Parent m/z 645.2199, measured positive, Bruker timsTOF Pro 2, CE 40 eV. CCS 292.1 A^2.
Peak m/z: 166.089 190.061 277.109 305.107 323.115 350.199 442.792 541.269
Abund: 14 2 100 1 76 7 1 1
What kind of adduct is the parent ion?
[2M+H]+
What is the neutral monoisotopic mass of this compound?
322.1066
What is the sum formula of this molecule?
C17H14N4O3
Moieties:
carboxylic acid; amide; benzene ring
Translate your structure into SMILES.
O=C(O)Cc1cccc(NC(=O)c2ncn(-c3ccccc3)n2)c1
Compound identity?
2-[3-(1-phenyl-1H-1,2,4-triazole-3-amido)phenyl]acetic acid
